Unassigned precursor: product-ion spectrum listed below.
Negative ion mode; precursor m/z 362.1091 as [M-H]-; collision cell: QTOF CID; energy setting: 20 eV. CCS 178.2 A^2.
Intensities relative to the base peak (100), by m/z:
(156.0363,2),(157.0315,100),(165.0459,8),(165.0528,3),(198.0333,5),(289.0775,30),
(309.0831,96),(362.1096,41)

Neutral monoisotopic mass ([M-H]-): 362.1091 + 1.0073 = 363.1164 Da
10 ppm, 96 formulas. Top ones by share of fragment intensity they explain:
C16H18FN5O2S -0.4 ppm, 100%
C14H12F3N9 -1.1 ppm, 100%
C24H14FN3 -2.2 ppm, 99%
Coverage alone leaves C16H18FN5O2S and C14H12F3N9 tied. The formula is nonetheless C16H18FN5O2S (-0.4 ppm, RDBE 10).
Fragment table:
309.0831 C13H14FN4O2S-, loss of C3H3N
289.0775 C13H13N4O2S-, loss of C3H4FN
198.0333 C7H8N3O2S-, loss of C9H9FN2
165.0459 C11H5N2-, loss of C5H12FN3O2S
Observed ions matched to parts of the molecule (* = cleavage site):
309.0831 *N(C(=O)CSc1nnc(O)n1CCC)c1ccccc1F
289.0775 *c1ccccc1N(*)C(=O)CSc1nnc(O)n1CCC
198.0333 *C(=O)CSc1nnc(O)n1CCC
Output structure CCCn1c(O)nnc1SCC(=O)N(CCC#N)c1ccccc1F, formula C16H18FN5O2S.
